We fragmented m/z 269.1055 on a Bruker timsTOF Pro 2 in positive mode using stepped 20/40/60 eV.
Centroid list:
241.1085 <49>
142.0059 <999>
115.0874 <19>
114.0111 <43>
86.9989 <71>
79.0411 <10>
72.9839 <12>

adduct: [M+H-NH3]+
neutral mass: 285.1244
fragments: 241.1085 C12H18ClN2O+, 142.0059 C6H5ClNO+, 114.0111 C5H5ClN+
formula: C13H20ClN3O2
smiles: C(C)C(NC(=O)c1cc(Cl)cn1C)(C(N)=O)C(C)C
